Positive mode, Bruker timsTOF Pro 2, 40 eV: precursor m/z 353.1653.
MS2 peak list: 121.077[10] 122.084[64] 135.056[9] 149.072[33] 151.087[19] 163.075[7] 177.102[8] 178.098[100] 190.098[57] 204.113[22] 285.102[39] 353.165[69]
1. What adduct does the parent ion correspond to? [M+H]+
2. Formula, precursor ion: C16H25N4O3S+
3. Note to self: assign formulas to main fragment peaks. 285.102 C11H17N4O3S+; 204.113 C11H14N3O+; 190.098 C10H12N3O+; 178.098 C9H12N3O+; 151.087 C8H11N2O+; 149.072 C8H9N2O+; 122.084 C7H10N2+; 121.077 C7H9N2+
4. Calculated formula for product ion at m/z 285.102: C11H17N4O3S+
5. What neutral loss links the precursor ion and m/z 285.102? C5H8
6. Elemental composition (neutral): C16H24N4O3S
7. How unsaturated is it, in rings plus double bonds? 7
8. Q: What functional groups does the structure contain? amide; aniline nitrogen; sulfonamide; pyridine
9. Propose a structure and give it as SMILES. CN(C)c1ccc(C(=O)N2CC(S(=O)(=O)NC3CCCC3)C2)cn1
